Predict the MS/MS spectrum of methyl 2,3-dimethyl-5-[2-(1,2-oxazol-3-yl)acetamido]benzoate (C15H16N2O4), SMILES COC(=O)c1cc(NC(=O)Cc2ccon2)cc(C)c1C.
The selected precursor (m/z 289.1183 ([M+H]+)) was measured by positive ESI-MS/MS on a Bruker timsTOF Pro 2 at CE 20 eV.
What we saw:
strong (>30%): 257.0924
medium (5-30%): 82.0293 180.1034
weak (<5%): 110.0247
Ion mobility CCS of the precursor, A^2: 168.4
